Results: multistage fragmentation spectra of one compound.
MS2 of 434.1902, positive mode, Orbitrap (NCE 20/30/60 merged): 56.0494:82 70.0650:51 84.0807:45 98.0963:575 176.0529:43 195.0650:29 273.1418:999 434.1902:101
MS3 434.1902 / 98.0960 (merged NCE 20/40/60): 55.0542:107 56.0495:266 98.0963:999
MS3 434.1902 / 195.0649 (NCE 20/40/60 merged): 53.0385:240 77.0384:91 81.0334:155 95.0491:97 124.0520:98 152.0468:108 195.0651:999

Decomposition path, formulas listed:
C25H28N3O2S+, minus C19H16N2O2S gives C6H12N+
{"adduct": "[M+H]+", "formula": "C25H27N3O2S", "class": "Piperazines", "smiles": "O=c1ccc2ccc(OCCCCN3CCN(c4cccc5sccc45)CC3)cc2[nH]1", "name": "Brexpiprazole"}
